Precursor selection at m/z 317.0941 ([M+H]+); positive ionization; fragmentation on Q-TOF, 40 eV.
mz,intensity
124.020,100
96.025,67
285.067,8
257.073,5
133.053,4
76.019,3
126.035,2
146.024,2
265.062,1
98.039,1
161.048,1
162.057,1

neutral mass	316.0859
precursor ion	C16H14FN2O4+
fragments	285.067 C15H10FN2O3+, 124.020 C6H3FNO+, 96.025 C5H3FN+
neutral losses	CH4O (methanol) to 285.067
formula	C16H13FN2O4
rdbe	11
groups	ester; amide; methoxy; benzene ring; pyridine; aryl fluoride
smiles	COC(=O)c1cccc2c1OCCN2C(=O)c1cncc(F)c1
name	methyl 4-(5-fluoropyridine-3-carbonyl)-3,4-dihydro-2H-1,4-benzoxazine-8-carboxylate
